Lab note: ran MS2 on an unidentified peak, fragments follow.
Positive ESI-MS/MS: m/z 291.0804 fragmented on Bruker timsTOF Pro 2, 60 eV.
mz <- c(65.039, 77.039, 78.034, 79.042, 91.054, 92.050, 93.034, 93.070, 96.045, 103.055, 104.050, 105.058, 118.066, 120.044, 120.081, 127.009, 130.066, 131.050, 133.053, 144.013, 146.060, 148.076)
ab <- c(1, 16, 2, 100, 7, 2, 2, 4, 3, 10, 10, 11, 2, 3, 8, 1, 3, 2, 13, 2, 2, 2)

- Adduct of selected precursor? [M+H]+
- Neutral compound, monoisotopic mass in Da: 290.0725
- Give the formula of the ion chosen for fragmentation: C14H15N2O3S+
- Identify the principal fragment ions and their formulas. 133.053 C8H7NO+, 79.042 C5H5N+, 77.039 C6H5+
- What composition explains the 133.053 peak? C8H7NO+
- Neutral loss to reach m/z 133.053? C6H8NO2S
- Diagnostic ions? 77.039 = phenyl
- Empirical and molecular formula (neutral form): C14H14N2O3S
- IHD? 9
- Moieties: aniline nitrogen; sulfonamide; benzene ring; pyridine
- Structural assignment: CC1COc2ccccc2N1S(=O)(=O)c1cccnc1
